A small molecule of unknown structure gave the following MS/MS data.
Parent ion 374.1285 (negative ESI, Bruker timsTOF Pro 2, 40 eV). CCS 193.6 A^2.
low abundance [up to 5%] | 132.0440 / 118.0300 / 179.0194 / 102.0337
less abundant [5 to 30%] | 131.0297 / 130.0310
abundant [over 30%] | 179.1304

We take [M-H]-, so the intact neutral weighs 374.1285 + 1.0073 = 375.1358 Da.
Taking C17H21N5O3S from the 99 candidates at 10 ppm (-2.0 ppm error, RDBE 10).
Interpretation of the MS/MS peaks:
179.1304 C9H15N4-, loss of C8H5NO3S
132.0440 C8H6NO-, loss of C9H14N4O2S
131.0297 C4H7N2OS-, loss of C13H13N3O2
130.0310 C8H4NO-, loss of C9H16N4O2S
118.0300 C7H4NO-, loss of C10H16N4O2S
Cleavage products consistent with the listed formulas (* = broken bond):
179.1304 *N1CCN(CC)C(c2ncc[nH]2)C1
132.0440 *Cc1noc2ccccc12
130.0310 *Cc1noc2ccccc12
118.0300 *c1noc2ccccc12
Note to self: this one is CCN1CCN(S(=O)(=O)Cc2noc3ccccc23)CC1c1ncc[nH]1, C17H21N5O3S.
